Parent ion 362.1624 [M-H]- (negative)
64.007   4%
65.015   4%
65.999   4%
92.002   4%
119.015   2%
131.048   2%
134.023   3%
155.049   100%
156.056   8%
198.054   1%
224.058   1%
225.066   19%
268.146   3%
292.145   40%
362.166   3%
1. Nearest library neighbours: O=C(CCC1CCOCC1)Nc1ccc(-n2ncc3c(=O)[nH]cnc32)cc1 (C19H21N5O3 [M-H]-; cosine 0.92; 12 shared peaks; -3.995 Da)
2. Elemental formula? C20H21N5O2
3. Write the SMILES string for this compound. O=C(CC1CC2CCC1C2)Nc1ccc(-n2ncc3c(=O)[nH]cnc32)cc1
4. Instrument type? Bruker timsTOF Pro 2
5. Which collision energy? 60 eV
6. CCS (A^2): 199.8
